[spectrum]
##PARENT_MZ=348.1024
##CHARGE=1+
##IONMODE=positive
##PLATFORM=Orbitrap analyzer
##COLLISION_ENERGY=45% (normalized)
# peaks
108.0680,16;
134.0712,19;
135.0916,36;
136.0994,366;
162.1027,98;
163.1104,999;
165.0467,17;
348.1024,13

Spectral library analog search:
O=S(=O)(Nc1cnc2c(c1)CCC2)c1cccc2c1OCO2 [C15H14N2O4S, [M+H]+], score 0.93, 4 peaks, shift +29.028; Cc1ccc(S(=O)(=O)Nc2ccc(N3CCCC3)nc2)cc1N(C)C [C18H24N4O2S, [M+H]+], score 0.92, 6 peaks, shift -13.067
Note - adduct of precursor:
[M+H]+
Candidate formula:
C16H17N3O4S
Structure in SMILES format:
O1COc2c1cccc2S(=O)(=O)Nc1ccc(N2CCCC2)nc1
Putative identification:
N-[6-(pyrrolidin-1-yl)pyridin-3-yl]-1,3-dioxaindane-4-sulfonamide
